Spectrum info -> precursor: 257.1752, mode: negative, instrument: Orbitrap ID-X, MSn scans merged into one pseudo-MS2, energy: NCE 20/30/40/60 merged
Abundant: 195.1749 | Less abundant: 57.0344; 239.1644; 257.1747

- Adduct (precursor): [M-H]-
- Which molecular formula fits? C14H26O4
- Assign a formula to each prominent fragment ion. 239.1644 C14H23O3-; 195.1749 C13H23O-; 57.0344 C3H5O-
- What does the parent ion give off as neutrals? H2O (water) to 239.1644
- What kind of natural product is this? Fatty acids / Fatty Acids and Conjugates / Dicarboxylic acids
- What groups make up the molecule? carboxylic acid, long alkyl chain
- SMILES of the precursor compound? O=C(O)CCCCCCCCCCCCC(=O)O
- Name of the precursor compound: Tetradecanedioic acid
- Which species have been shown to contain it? Pinus radiata, Arabidopsis thaliana
